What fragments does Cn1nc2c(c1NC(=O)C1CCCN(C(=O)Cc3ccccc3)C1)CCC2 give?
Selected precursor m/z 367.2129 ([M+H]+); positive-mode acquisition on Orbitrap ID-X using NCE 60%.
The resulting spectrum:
strong (>30%): 138.102 112.075 91.054 84.080
medium (5-30%): 150.102 136.075 131.085 121.076 69.070 56.049
weak (<5%): 164.082 110.071
